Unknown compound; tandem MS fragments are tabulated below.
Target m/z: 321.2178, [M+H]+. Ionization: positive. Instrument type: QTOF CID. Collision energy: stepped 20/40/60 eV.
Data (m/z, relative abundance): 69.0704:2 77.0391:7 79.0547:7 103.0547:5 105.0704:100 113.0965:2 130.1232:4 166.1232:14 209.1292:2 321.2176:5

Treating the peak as [M+H]+ leaves a neutral of 321.2178 - 1.0073 = 320.2105 Da.
With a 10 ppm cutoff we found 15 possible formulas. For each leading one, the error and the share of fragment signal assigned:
C11H28N8OS -0.5 ppm, 22%
C18H28N2O3 +1.7 ppm, 100%
C16H25FN6 -6.1 ppm, 85%
Second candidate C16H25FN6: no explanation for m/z 209.1292. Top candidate C18H28N2O3: C11H17N2O2+.
The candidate C18H28N2O3 wins on explained fragment intensity; error +1.7 ppm, RDBE 6.
Peak-by-peak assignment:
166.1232 C10H16NO+, loss of C8H13NO2
105.0704 C8H9+, loss of C10H20N2O3
103.0547 C8H7+, loss of C10H22N2O3
79.0547 C6H7+, loss of C12H22N2O3
77.0391 C6H5+, loss of C12H24N2O3; phenyl
Fragment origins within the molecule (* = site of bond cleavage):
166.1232 *N(CCO)Cc1ccc(C)cc1
105.0704 *Cc1ccc(C)cc1
103.0547 *Cc1ccc(C)cc1
79.0547 *c1ccc(*)cc1
Top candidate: 3-(2,6-dimethyloxan-4-yl)-1-(2-hydroxyethyl)-1-[(4-methylphenyl)methyl]urea, C18H28N2O3, SMILES C(c1ccc(C)cc1)N(CCO)C(=O)NC1CC(C)OC(C)C1
